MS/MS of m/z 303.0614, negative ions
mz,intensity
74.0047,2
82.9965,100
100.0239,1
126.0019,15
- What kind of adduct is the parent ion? [M-H]-
- Which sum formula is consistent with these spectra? C15H13FN2O2S
- Give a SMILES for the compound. NC(=O)c1csc(C(=O)NC2(c3cccc(F)c3)CC2)c1
- Which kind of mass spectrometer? Bruker timsTOF Pro 2
- Which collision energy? 60 eV
- CCS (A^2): 172.4
